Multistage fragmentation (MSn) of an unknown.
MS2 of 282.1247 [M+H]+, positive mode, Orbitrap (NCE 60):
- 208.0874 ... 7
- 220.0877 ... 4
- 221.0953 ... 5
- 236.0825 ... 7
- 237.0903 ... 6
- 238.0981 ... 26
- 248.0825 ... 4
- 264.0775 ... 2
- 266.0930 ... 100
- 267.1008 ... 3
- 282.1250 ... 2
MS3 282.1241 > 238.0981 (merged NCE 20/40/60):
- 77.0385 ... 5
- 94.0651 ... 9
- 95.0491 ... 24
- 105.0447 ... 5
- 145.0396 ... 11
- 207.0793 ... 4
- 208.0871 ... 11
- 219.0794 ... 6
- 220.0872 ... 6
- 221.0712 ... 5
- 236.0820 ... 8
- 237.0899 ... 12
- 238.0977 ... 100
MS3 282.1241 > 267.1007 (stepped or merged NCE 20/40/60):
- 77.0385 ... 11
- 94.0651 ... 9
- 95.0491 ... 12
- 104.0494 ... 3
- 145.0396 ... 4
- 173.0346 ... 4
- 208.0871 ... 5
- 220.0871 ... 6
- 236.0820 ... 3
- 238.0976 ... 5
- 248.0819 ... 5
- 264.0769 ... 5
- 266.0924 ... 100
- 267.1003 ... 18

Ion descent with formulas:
C16H16N3O2+ -(C2H4O)-> C14H12N3O+
C16H16N3O2+ -(CH3)-> C15H13N3O2+
Q: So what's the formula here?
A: C16H15N3O2
Q: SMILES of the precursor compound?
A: COc1cc2ncnc(Nc3ccccc3)c2cc1OC
